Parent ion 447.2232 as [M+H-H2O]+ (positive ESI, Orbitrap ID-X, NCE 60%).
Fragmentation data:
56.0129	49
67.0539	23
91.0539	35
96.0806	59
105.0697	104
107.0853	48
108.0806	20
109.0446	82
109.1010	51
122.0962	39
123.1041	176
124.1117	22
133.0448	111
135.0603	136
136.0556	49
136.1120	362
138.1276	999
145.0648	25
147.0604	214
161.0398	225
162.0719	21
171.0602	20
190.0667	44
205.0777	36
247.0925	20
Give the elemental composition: C28H30F2N2O2. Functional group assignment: ketone; tertiary amine; benzene ring; aryl fluoride. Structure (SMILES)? CC1(C)C=C(CN2CC(=Cc3ccc(F)cc3)C(=O)C(=Cc3ccc(F)cc3)C2)C(C)(C)N1O.
